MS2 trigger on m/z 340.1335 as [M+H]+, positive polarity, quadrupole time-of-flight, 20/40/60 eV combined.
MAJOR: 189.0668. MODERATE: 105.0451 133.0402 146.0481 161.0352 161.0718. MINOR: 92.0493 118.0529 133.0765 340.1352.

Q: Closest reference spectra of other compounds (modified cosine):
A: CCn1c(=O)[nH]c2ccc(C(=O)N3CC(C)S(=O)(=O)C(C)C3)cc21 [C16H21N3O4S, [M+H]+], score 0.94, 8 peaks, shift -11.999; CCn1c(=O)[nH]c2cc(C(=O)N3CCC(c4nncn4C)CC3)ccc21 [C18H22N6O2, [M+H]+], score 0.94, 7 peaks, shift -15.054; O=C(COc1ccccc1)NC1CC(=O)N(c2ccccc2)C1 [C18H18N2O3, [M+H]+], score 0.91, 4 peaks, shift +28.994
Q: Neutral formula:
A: C15H21N3O4S
Q: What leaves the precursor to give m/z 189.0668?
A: C5H13NO2S
Q: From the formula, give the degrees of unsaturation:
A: 7
Q: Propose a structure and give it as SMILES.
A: CCn1c(=O)[nH]c2ccc(C(=O)N(C)CCS(=O)(=O)CC)cc21
